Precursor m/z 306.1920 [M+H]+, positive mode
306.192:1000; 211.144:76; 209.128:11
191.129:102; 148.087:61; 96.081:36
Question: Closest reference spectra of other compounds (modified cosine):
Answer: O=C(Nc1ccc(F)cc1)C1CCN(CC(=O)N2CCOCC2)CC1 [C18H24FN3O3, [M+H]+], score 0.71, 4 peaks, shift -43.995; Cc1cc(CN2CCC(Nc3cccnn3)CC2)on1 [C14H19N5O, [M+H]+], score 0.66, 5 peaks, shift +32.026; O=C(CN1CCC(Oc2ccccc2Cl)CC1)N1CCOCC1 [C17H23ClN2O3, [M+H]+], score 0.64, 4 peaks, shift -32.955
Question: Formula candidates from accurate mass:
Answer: C15H31NOS2 (+0.1 ppm), C10H24ClN9 (+1.3 ppm), C15H23N5O2 (-1.5 ppm), C10H23F4N5O (+2.8 ppm), C14H27NO6 (+2.9 ppm)
Question: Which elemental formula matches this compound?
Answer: C15H23N5O2
Question: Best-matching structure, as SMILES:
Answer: C1CN(C(=O)CN2CCC(Nc3ccncn3)CC2)CCO1
Question: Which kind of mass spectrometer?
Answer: Orbitrap ID-X
Question: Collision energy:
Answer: 20% (normalized)
